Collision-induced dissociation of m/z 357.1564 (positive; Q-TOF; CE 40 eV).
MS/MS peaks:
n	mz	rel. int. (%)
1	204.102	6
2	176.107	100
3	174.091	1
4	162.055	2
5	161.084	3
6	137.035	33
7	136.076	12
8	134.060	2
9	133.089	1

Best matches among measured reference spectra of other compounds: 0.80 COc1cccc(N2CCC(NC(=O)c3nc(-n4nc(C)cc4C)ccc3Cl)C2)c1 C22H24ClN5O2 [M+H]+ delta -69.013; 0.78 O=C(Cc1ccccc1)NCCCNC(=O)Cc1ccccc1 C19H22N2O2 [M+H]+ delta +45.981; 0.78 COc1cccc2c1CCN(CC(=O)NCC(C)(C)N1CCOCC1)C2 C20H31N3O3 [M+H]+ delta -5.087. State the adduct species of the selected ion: [M+H]+. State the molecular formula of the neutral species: C18H20N4O4. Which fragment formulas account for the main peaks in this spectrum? 176.107 C11H14NO+; 137.035 C6H5N2O2+; 136.076 C8H10NO+. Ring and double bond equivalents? 11. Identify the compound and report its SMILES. COc1cccc(N2CCCC(NC(=O)c3cc4n(n3)CCO4)C2=O)c1. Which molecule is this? N-[1-(3-methoxyphenyl)-2-oxopiperidin-3-yl]-2H,3H-pyrazolo[3,2-b][1,3]oxazole-6-carboxamide.
